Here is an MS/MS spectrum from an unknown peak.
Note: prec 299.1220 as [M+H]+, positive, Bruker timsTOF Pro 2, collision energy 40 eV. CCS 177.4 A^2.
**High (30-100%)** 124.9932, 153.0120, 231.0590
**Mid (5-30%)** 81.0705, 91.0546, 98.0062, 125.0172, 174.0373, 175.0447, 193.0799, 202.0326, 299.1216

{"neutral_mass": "298.1140", "precursor_ion": "C17H19N2OS+", "fragments": "231.0590 C12H11N2OS+; 153.0120 C6H5N2OS+; 125.0172 C5H5N2S+; 124.9932 C5H3NOS+; 91.0546 C7H7+", "diagnostic_ions": "91.0546 = benzyl/tropylium", "formula": "C17H18N2OS", "rdbe": "10", "groups": "amide; benzene ring; thiazole", "smiles": "O=C(c1cnc(Cc2ccccc2)s1)N1CC(C2CC2)C1"}
